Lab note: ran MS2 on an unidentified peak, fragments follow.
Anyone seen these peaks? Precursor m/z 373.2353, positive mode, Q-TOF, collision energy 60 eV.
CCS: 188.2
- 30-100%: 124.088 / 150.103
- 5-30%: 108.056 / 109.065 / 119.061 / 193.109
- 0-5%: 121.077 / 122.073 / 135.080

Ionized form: [M+H]+
Determine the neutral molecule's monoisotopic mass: 372.2274
Assign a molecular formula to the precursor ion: C19H29N6O2+
Q: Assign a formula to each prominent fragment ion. 193.109 C9H13N4O+; 150.103 C8H12N3+; 124.088 C6H10N3+; 122.073 C6H8N3+; 121.077 C7H9N2+; 119.061 C7H7N2+; 108.056 C5H6N3+
Any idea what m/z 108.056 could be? C5H6N3+
Determine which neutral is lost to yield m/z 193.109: C10H16N2O
Determine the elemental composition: C19H28N6O2
Degree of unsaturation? 9
Which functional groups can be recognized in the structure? amide, pyrazole
Give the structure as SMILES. CC(NC(=O)C1CCOC1c1ccnn1C(C)C)c1nnc2n1CCCC2
